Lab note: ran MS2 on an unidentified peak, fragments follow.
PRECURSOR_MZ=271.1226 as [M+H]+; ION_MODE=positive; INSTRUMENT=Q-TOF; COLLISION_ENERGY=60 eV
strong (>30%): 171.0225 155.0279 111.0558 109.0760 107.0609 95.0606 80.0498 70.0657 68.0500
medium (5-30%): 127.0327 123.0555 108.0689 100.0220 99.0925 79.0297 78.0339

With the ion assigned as [M+H]+, the free molecule has mass 271.1226 - 1.0073 = 270.1153.
Considering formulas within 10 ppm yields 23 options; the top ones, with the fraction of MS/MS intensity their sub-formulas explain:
C11H18N4O2S +1.0 ppm, 100%
C16H15FN2O -5.6 ppm, 91%
C13H19ClN2O2 +6.7 ppm, 91%
C12H19N2O3P +7.4 ppm, 91%
The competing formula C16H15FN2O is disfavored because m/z 127.0327, explained by C11H18N4O2S as C5H7N2S+, is not a subformula ion of it.
Formula C11H18N4O2S matches the most product ion signal (+1.0 ppm, 5 rings plus double bonds).
Subformula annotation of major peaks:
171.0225 C6H7N2O2S+, loss of C5H12N2
109.0760 C6H9N2+, loss of C5H10N2O2S
107.0609 C6H7N2+, loss of C5H12N2O2S
95.0606 C5H7N2+, loss of C6H12N2O2S
80.0498 C5H6N+, loss of C6H13N3O2S
70.0657 C4H8N+, loss of C7H11N3O2S; pyrrolinium (proline/pyrrolidine immonium)
68.0500 C4H6N+, loss of C7H13N3O2S
Annotated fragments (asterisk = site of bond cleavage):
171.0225 *S(=O)(=O)c1cnc2n1CCC2
109.0760 *c1cnc2n1CCC2
107.0609 *c1cnc2n1CCC2
70.0657 *C1CCNC1
Verdict: CN(C1CCNC1)S(=O)(=O)c1cnc2n1CCC2 (formula C11H18N4O2S).
